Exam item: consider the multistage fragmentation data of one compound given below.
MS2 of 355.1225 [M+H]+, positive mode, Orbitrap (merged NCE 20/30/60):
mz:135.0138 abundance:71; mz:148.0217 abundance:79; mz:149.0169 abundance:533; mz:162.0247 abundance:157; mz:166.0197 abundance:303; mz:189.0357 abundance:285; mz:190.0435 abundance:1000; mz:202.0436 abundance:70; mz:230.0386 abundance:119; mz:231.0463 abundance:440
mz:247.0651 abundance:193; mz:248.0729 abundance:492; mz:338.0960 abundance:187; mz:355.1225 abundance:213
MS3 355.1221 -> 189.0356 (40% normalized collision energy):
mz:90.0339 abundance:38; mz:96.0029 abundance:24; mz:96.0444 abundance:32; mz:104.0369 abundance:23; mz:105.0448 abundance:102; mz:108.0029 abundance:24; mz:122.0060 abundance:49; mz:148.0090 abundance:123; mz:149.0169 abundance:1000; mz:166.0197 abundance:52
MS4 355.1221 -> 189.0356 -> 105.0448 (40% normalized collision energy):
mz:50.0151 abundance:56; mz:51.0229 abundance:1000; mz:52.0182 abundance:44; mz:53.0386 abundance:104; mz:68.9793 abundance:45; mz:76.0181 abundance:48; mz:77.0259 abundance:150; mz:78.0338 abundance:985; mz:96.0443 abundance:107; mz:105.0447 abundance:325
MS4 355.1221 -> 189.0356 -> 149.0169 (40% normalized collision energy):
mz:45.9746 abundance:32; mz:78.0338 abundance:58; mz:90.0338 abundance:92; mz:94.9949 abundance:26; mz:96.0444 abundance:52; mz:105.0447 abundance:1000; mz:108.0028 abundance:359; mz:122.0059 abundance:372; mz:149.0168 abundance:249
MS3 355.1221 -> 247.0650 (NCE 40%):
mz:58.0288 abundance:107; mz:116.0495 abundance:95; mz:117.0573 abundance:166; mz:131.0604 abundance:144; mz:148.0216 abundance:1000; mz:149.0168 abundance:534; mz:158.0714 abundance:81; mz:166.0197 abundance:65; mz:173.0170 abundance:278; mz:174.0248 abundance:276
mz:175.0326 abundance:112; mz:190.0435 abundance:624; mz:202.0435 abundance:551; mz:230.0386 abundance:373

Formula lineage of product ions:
C18H19N4O2S+ -(C9H12NO2)-> C9H7N3S+ -(C2H2N)-> C7H5N2S+
C18H19N4O2S+ -(C7H8O)-> C11H11N4OS+
1. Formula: C18H18N4O2S
2. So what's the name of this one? A2ti-2
3. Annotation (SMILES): Cc1ccccc1OCc1nnc(SCC(N)=O)n1-c1ccccc1
